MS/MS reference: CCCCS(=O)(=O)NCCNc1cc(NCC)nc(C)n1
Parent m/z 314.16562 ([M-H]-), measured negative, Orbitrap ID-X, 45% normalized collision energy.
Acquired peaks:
strong (>30%): 79.98051 136.04291 151.09801 194.14014
medium (5-30%): 63.96181
weak (<5%): 61.96996 78.97282 123.06698 147.04300 174.02985
